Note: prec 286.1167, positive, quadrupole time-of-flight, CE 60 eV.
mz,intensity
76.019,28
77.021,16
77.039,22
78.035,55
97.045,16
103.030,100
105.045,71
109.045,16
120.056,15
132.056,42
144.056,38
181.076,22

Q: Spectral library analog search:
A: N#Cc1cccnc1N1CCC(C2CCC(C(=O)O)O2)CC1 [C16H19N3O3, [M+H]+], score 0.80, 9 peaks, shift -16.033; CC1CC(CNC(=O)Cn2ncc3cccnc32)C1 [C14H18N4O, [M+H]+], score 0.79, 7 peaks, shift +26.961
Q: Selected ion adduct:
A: [M+H]+
Q: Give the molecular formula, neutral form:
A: C13H14F3N3O
Q: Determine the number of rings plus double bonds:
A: 7
Q: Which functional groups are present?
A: alcohol, nitrile, pyridine, trifluoromethyl
Q: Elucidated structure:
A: N#Cc1cccnc1N1CCCC(O)(C(F)(F)F)CC1
